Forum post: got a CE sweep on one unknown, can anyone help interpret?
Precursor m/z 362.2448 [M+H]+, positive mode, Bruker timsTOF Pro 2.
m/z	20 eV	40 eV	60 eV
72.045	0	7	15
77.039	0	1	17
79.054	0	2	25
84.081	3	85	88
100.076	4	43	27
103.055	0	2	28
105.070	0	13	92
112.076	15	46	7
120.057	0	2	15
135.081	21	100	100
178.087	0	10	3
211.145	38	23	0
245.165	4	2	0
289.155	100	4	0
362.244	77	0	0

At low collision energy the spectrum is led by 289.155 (C16H21N2O3+); at high energy, 135.081 (C9H11O+) takes over.
FRAGMENTS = 289.155 C16H21N2O3+, 211.145 C11H19N2O2+, 178.087 C10H12NO2+, 135.081 C9H11O+, 112.076 C6H10NO+, 105.070 C8H9+, 103.055 C8H7+, 100.076 C5H10NO+
FORMULA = C20H31N3O3
NAME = N1,N1-diethyl-N3-[2-(2-methoxyphenyl)ethyl]piperidine-1,3-dicarboxamide
SMILES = COc1ccccc1CCNC(=O)C1CCCN(C(=O)N(CC)CC)C1
